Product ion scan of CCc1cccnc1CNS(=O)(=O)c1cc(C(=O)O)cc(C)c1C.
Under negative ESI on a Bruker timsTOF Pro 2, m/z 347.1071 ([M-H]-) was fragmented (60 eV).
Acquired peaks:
strong (>30%): 78.972 [HNO2S-] 79.980 [H2NO2S-] 184.045 [C8H10NO2S-]
medium (5-30%): 63.962 [O2S-] 77.964 [NO2S-] 106.066 [C7H8N-] 120.077 120.082 [C8H10N-] 121.065 [C8H9O-] 135.092 [C8H11N2-] 185.041
weak (<5%): 108.082 [C7H10N-]
Ion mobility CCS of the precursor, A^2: 195.7
